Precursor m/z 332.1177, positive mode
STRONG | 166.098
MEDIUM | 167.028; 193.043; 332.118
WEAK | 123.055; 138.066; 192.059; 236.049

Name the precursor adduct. [M+H]+
Which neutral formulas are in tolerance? C15H17N5O2S (+0.4 ppm), C11H20ClF2N3O4 (-1.9 ppm), C13H19FN3O4P (+2.1 ppm), C10H20F3N5S2 (-2.4 ppm), C9H23Cl2N7S (-2.6 ppm); 28 CHNOPSFCl formulas within 5 ppm
Deduce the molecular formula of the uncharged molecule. C15H17N5O2S
MS2 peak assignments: 193.043 C9H9N2OS+, 192.059 C9H10N3S+, 167.028 C7H7N2OS+, 166.098 C8H12N3O+
Structure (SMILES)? CCn1nccc1C(=O)NCCn1c(C)nc2sccc2c1=O
Instrument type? Orbitrap ID-X
CE: NCE 20
